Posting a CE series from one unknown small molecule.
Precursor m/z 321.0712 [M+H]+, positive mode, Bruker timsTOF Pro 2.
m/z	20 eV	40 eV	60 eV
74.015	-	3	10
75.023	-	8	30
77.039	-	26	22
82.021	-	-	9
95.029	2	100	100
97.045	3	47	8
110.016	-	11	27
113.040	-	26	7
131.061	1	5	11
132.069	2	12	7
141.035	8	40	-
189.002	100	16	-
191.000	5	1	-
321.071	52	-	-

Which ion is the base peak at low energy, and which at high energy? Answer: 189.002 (C7H6FO3S+) and 95.029 (C6H4F+), respectively.
Fragment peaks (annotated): 189.002 C7H6FO3S+, 132.069 C8H8N2+, 131.061 C8H7N2+, 113.040 C6H6FO+, 110.016 C6H3FO+, 97.045 C6H6F+, 95.029 C6H4F+, 77.039 C6H5+
Top-ranked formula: C15H13FN2O3S
2D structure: COc1cc(F)ccc1S(=O)(=O)n1c(C)nc2ccccc21
